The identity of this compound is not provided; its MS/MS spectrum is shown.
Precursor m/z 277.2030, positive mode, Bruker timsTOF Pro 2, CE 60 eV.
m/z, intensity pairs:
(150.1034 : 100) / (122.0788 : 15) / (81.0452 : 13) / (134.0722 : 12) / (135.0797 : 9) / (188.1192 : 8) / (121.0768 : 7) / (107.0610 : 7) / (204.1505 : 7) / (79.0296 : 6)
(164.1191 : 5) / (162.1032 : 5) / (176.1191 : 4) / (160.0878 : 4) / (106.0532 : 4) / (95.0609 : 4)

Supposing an [M+H]+ ion, M works out to 277.2030 - 1.0073 = 276.1957 Da.
Filtering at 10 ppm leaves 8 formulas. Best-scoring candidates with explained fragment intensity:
C15H24N4O +2.6 ppm, 93%
C15H32S2 +4.3 ppm, 0%
C14H28O5 +7.4 ppm, 0%
C8H21FN10 +8.2 ppm, 30%
Best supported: C15H24N4O, mass error +2.6 ppm, RDBE 6.
Peak-by-peak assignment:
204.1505 C12H18N3+, loss of C3H7NO
188.1192 C11H14N3+, loss of C4H11NO
150.1034 C8H12N3+, loss of C7H13NO
134.0722 C7H8N3+, loss of C8H17NO
121.0768 C7H9N2+, loss of C8H16N2O
107.0610 C6H7N2+, loss of C9H18N2O
81.0452 C4H5N2+, loss of C11H20N2O
Our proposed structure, CC(=O)N(C)C1CCN(c2ccnc(C(C)C)n2)CC1, matches the formula C15H24N4O.
